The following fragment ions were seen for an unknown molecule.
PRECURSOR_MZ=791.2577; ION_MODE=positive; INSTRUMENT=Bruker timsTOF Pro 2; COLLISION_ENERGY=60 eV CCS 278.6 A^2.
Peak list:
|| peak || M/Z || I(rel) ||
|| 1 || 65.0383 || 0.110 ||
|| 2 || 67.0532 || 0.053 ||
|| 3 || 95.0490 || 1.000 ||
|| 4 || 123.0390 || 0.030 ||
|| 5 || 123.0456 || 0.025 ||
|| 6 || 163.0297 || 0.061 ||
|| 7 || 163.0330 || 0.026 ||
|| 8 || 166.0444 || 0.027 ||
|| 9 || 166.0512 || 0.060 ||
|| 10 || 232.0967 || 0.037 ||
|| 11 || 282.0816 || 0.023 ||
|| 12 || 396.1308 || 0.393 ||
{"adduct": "[2M+H]+", "formula": "C19H17F4N3O2", "smiles": "CC(C)C#CC(=O)N1CCC(c2nc(-c3ccc(F)cc3)no2)(C(F)(F)F)C1", "name": "1-{3-[3-(4-fluorophenyl)-1,2,4-oxadiazol-5-yl]-3-(trifluoromethyl)pyrrolidin-1-yl}-4-methylpent-2-yn-1-one"}
